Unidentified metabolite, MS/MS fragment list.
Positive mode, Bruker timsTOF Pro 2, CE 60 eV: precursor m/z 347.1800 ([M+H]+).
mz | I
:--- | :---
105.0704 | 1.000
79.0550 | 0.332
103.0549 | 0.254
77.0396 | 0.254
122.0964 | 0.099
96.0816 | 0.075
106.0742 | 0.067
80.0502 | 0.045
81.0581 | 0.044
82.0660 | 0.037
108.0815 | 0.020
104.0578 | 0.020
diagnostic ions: 77.0396 = phenyl
formula: C19H26N2O2S
groups: sulfonamide; benzene ring; piperidine
smiles: Cc1ccc(S(=O)(=O)N2CCC(n3c(C)ccc3C)CC2)c(C)c1
